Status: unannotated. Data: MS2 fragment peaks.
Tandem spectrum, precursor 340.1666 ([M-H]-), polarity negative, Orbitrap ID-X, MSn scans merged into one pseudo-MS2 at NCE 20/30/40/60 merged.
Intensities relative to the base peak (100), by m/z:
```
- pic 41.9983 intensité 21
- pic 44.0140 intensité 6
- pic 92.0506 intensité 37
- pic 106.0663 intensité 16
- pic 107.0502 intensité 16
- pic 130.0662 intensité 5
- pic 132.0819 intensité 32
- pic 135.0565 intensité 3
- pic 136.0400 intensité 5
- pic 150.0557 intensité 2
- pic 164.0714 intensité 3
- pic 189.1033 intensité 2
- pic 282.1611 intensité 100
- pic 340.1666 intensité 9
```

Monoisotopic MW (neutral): 341.1739
Precursor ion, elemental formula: C19H22N3O3-
Interpreted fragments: 282.1611 C17H20N3O-; 132.0819 C9H10N-; 107.0502 C7H7O-; 92.0506 C6H6N-; 41.9983 CNO-
Interpret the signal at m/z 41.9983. CNO-
Mass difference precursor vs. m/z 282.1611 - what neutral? C2H2O2
List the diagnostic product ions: 41.9983 = cyanate
What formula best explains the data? C19H23N3O3
Q: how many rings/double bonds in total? 10
What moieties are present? amide, benzene ring, pyridine
Top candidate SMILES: c1ccc(C)cc1OCC(=O)NCCCNC(=O)c1ccc(C)nc1
Assigned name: 6-Methyl-N-[3-(2-m-tolyloxy-acetylamino)-propyl]-nicotinamide
